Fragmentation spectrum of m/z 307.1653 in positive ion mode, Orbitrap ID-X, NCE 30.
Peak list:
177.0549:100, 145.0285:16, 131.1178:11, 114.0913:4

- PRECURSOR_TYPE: [M+H]+
- What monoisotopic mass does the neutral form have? 306.1580
- Precursor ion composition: C16H23N2O4+
- Annotate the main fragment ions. 177.0549 C10H9O3+; 145.0285 C9H5O2+; 131.1178 C6H15N2O+; 114.0913 C6H12NO+
- Peak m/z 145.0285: C9H5O2+
- Can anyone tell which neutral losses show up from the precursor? C10H8O3 (a feruloyl unit) to 131.1178
- Motif-indicating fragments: 177.0549 = feruloyl acylium
- Neutral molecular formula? C16H22N2O4
- Rings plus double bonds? 7
- Ontology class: Phenylpropanoids and polyketides > Cinnamic acids and derivatives > Hydroxycinnamic acids and derivatives
- Which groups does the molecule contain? amide; phenol; methoxy; benzene ring
- Best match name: (E)-N-(4-acetamidobutyl)-3-(4-hydroxy-3-methoxyphenyl)prop-2-enamide
- Annotation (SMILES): COc1cc(C=CC(=O)NCCCCNC(C)=O)ccc1O
